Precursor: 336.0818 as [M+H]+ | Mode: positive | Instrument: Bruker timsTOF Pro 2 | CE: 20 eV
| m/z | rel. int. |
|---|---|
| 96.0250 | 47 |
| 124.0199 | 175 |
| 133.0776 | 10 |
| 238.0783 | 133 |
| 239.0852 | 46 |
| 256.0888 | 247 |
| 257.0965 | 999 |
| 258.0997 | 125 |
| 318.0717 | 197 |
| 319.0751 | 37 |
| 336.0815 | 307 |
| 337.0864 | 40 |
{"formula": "C15H14FN3O3S", "smiles": "CS(=O)(=O)N1CCc2c(NC(=O)c3ccc(F)cn3)cccc21"}
